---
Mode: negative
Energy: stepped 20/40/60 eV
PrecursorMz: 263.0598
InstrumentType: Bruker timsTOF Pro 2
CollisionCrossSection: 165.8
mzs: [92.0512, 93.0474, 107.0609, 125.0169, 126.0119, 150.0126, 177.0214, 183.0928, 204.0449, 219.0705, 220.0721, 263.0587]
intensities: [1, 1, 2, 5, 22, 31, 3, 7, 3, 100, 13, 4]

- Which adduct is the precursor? [M-H]-
- Monoisotopic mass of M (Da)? 264.0666
- Formula, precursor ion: C13H12ClN2O2-
- Peak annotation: 219.0705 C12H12ClN2-; 204.0449 C11H9ClN2-; 183.0928 C12H11N2-
- What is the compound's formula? C13H13ClN2O2
- Number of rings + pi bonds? 8
- Identify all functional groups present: carboxylic acid; benzene ring; pyrazole; aryl chloride
- Connectivity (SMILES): CC(C)c1c(C(=O)O)cnn1-c1ccc(Cl)cc1
